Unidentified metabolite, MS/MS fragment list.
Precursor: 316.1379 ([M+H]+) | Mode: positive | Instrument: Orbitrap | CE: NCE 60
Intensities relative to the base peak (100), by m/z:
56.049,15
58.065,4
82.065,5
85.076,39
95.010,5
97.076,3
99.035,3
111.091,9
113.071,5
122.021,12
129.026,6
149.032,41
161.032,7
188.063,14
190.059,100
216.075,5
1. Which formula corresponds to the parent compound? C13H16F3N5O
2. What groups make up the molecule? lactam, tertiary amine, piperazine, pyrimidine, trifluoromethyl
3. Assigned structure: Cc1nc(N2CC(N3CCNC(=O)C3)C2)cc(C(F)(F)F)n1
